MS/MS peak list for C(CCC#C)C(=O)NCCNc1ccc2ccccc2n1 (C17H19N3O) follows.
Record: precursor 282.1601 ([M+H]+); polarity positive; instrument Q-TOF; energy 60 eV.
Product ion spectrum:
BEGIN PEAKS
77.039: 5%
98.060: 18%
101.039: 13%
117.058: 3%
128.050: 100%
145.077: 11%
171.092: 14%
END PEAKS
